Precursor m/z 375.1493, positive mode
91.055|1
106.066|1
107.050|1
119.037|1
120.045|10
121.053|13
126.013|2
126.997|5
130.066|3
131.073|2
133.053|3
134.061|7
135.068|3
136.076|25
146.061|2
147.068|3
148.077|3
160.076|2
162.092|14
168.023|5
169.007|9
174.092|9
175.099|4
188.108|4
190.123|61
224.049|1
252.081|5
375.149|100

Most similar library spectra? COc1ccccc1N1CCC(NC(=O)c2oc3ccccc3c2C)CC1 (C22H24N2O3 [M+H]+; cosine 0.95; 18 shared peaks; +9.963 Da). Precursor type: [M+H]+. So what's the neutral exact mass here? 374.1413. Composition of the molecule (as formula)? C18H22N4O3S. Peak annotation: 252.081 C11H14N3O2S+; 190.123 C12H16NO+; 174.092 C11H12NO+; 169.007 C6H5N2O2S+; 162.092 C10H12NO+; 136.076 C8H10NO+; 134.061 C8H8NO+; 120.045 C7H6NO+. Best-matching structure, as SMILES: COc1ccccc1N1CCC(NC(=O)c2csc(NC(C)=O)n2)CC1. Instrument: Bruker timsTOF Pro 2. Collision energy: 20/40/60 eV combined. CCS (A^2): 191.6.
